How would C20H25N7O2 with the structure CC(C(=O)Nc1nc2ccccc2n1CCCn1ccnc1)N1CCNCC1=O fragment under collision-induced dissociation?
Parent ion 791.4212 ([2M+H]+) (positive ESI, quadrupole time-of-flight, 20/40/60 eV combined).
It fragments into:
data = [
    (127.088, 7, "C6H11N2O+"),
    (155.082, 20, "C7H11N2O2+"),
    (174.102, 6, "C10H12N3+"),
    (174.107, 2),
    (201.104, 3, "C12H13N2O+"),
    (396.215, 100, "C20H26N7O2+")
]
